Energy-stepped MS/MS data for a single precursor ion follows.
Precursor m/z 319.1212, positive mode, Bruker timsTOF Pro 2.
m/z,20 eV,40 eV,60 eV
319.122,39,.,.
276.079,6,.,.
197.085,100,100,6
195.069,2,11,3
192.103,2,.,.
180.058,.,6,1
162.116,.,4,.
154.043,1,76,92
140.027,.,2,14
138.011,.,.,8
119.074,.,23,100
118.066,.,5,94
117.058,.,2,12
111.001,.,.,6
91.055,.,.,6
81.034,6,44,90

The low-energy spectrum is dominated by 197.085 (C10H14ClN2+), the high-energy spectrum by 119.074 (C8H9N+).
How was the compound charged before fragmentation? [M+H]+. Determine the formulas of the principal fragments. 197.085 C10H14ClN2+, 195.069 C10H12ClN2+, 154.043 C8H9ClN+, 140.027 C7H7ClN+, 119.074 C8H9N+, 118.066 C8H8N+, 117.058 C8H7N+, 81.034 C5H5O+. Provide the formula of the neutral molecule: C17H19ClN2O2. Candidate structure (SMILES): O=C(CCc1ccco1)N1CCN(c2ccc(Cl)cc2)CC1.
